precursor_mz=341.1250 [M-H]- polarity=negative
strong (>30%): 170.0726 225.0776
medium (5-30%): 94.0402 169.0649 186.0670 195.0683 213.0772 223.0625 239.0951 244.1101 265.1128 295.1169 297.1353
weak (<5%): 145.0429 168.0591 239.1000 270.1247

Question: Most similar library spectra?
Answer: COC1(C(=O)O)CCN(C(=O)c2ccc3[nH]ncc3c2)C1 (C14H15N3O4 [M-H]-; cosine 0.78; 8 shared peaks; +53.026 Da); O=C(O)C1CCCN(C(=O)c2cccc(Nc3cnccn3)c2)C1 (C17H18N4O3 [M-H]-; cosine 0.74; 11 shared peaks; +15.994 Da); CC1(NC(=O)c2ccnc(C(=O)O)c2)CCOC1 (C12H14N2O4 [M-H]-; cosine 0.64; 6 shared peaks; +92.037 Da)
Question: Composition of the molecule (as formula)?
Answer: C17H18N4O4
Question: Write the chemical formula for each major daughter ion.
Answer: 239.0951 C13H11N4O-, 225.0776 C12H9N4O-, 213.0772 C11H9N4O-, 170.0726 C10H8N3-, 94.0402 C4H4N3-
Question: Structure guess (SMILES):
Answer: COC1(C(=O)O)CCN(C(=O)c2cccc(Nc3cnccn3)c2)C1
Question: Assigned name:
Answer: 3-methoxy-1-{3-[(pyrazin-2-yl)amino]benzoyl}pyrrolidine-3-carboxylic acid
Question: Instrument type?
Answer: Bruker timsTOF Pro 2
Question: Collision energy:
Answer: 40 eV
Question: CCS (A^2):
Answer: 261.2
